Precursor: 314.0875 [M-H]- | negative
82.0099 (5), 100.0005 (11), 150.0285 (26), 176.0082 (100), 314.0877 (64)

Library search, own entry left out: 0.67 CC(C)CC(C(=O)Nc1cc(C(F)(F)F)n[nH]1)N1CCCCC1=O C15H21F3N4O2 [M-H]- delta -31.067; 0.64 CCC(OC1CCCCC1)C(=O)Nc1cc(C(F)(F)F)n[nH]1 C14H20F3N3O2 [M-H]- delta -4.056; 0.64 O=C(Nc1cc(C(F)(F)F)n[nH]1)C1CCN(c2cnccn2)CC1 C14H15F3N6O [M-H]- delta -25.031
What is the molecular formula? C12H12F3N5O2
Precursor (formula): C12H11F3N5O2-
Assigned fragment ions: 176.0082 C5HF3N3O-; 150.0285 C4H3F3N3-; 100.0005 C4F2N-
Deduced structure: Cc1nn(C)c(=O)c(C(=O)Nc2cc(C(F)(F)F)n[nH]2)c1C
Instrument: Bruker timsTOF Pro 2
Collision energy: stepped 20/40/60 eV
Collision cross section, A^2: 171.1
